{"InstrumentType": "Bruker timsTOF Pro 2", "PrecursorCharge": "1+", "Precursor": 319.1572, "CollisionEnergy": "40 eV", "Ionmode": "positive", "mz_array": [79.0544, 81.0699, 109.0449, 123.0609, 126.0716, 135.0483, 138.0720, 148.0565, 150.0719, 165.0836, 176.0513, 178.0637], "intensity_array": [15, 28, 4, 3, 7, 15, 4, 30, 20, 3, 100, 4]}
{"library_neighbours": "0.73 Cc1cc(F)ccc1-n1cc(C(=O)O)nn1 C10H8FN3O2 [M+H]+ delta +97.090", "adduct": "[M+H]+", "candidate_formulas": "C16H19FN4O2 (+2.3 ppm), C15H24ClFN2O2 (-3.5 ppm), C8H24ClFN8S (-5.6 ppm), C10H24ClFN4O4 (+9.2 ppm), C14H18F4N4 (+9.9 ppm); 38 CHNOPSFCl formulas within 10 ppm", "formula": "C16H19FN4O2", "fragments": "109.0449 C7H6F+, 81.0699 C6H9+, 79.0544 C6H7+", "rdbe": "9", "smiles": "Cc1cc(F)cc(-n2cc(C(=O)NC3CCCOCC3)nn2)c1"}
